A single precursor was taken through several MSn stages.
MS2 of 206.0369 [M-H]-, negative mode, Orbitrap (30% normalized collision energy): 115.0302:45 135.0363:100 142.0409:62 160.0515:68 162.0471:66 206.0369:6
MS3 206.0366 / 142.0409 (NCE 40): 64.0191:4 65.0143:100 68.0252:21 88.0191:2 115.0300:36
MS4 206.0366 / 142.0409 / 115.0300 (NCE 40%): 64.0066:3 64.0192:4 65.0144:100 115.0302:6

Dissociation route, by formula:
C9H5FN3O2-, minus CHFO2 gives C8H4N3-, minus CHN gives C7H3N2-
So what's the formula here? C9H6FN3O2. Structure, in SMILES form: O=C(O)c1ccc(-n2cncn2)c(F)c1.
